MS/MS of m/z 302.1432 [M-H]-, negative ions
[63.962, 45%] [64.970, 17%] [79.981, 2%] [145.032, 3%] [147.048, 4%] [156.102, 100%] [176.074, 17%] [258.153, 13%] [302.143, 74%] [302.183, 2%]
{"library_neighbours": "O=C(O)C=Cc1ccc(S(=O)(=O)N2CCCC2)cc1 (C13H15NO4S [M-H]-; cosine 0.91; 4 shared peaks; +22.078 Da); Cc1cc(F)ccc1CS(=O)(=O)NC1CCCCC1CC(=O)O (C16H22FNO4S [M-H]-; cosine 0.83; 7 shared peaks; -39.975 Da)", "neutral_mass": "303.1504", "candidate_formulas": "C14H25NO4S (+0.2 ppm), C12H19F2N5O2 (-0.7 ppm), C17H22ClN3 (+0.8 ppm), C15H18FN5O (+3.1 ppm), C9H20F3N5O3 (-4.4 ppm); 11 CHNOPSFCl formulas within 5 ppm", "formula": "C14H25NO4S", "smiles": "O=C(O)CCC1CCCN(S(=O)(=O)CCC2CCC2)C1", "instrument": "Orbitrap ID-X", "collision_energy": "NCE 20/30/60 merged"}
